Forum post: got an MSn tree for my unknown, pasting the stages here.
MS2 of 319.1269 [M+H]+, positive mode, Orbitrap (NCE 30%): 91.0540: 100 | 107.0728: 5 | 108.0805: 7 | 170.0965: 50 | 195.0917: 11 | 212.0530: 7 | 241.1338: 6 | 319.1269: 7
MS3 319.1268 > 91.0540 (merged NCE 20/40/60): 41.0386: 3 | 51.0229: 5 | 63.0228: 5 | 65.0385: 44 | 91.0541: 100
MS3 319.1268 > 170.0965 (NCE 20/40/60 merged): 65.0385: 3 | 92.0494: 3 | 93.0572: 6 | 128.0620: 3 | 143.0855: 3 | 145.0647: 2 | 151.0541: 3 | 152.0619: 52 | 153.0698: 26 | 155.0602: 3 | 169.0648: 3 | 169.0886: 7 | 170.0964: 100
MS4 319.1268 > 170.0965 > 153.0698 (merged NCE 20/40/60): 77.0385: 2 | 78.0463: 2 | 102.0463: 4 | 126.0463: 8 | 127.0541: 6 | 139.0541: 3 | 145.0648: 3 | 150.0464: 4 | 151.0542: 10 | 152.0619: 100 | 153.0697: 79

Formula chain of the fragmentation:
C20H19N2S+ -(C13H12N2S)-> C7H7+
C20H19N2S+ -(C8H7NS)-> C12H12N+ -(H3N)-> C12H9+
Q: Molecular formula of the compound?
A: C20H18N2S
Q: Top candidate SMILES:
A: S=C(NCc1ccccc1)Nc1ccc(-c2ccccc2)cc1
